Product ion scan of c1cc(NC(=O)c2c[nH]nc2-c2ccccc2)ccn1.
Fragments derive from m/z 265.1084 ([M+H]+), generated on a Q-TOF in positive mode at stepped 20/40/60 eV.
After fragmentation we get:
tall (above 30% of base peak): m/z 95.061 [C5H7N2+] / 265.108 [C15H13N4O+]
medium (5-30%): m/z 115.054 / 116.050 / 171.055 [C10H7N2O+]
short (below 5%): m/z 93.047 [C5H5N2+] / 113.060 / 144.043
CCS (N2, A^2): 155.2
